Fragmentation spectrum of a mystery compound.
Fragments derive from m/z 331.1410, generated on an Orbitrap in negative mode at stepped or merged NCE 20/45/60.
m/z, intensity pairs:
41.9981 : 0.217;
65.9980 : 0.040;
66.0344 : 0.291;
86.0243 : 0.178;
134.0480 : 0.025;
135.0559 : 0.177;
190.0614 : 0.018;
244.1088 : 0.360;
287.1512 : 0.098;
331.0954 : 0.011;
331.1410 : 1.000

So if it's [M-H]-, the molecule itself is 331.1410 + 1.0073 = 332.1483 Da.
Even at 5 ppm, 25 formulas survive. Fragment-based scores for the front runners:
C16H20N4O4 -0.5 ppm, 100%
C12H24F3N2O3P +1.8 ppm, 83%
C11H21ClN8O2 +2.0 ppm, 100%
C10H21N8O3P +2.6 ppm, 100%
C11H20F4N4O3 +3.4 ppm, 81%
Equal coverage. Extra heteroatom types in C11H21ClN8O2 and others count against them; C16H20N4O4 stands (-0.5 ppm, RDBE 9).
Reading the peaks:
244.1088 C13H14N3O2-, loss of C3H5NO2
135.0559 C7H7N2O-, loss of C9H12N2O3
86.0243 C3H4NO2-, loss of C13H15N3O2
66.0344 C4H4N-, loss of C12H15N3O4
41.9981 CNO-, loss of C15H19N3O3; cyanate
Possible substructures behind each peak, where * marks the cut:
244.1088 *C1CCN(C(=O)c2cc(=O)[nH]c(C3CC3)n2)CC1
135.0559 *c1cc(=O)[nH]c(C2CC2)n1
86.0243 *N1CCOC1=O
Best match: C(=O)(c1cc(=O)[nH]c(C2CC2)n1)N1CCC(N2CCOC2=O)CC1 [C16H20N4O4]
